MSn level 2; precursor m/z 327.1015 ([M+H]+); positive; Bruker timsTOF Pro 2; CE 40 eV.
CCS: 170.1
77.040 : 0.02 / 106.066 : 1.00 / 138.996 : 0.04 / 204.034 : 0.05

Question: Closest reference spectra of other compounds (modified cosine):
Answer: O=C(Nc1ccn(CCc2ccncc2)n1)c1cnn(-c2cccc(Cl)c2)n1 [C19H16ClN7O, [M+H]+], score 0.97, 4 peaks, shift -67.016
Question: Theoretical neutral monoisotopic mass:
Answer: 326.0934
Question: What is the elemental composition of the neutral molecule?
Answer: C17H15ClN4O
Question: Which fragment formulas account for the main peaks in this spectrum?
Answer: 204.034 C10H7ClN3+, 138.996 C7H4ClO+, 106.066 C7H8N+
Question: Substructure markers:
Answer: 77.040 = phenyl
Question: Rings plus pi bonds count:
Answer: 12
Question: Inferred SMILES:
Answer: O=C(Nc1ccn(CCc2ccncc2)n1)c1ccccc1Cl
